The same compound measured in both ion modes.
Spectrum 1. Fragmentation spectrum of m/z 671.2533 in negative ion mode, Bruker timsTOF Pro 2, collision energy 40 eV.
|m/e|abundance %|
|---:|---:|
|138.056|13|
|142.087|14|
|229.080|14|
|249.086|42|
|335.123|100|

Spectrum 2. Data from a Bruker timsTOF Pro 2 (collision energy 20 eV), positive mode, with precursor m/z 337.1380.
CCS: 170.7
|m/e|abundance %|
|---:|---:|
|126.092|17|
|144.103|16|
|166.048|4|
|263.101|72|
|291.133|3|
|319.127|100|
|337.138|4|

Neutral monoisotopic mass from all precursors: 336.1303 from 671.2533 as [2M-H]-; 336.1307 from 337.1380 as [M+H]+.
Formula	C14H19F3N2O4
Fragments	from the [M+H]+ precursor, 319.127 C14H18F3N2O3+; 263.101 C11H14F3N2O2+; 166.048 C6H7F3NO+; 144.103 C7H14NO2+; 126.092 C7H12NO+
Smiles	CC(CN(C(=O)C1CC(=O)N(CC(F)(F)F)C1)C1CC1)C(=O)O
